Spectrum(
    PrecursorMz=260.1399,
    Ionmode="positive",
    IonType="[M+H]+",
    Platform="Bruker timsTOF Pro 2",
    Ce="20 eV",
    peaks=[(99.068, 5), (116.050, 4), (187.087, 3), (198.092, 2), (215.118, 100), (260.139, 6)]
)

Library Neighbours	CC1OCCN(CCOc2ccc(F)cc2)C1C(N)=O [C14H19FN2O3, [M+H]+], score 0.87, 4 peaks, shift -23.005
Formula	C14H17N3O2
Smiles	CC1OCCN(Cc2ccccc2C#N)C1C(N)=O
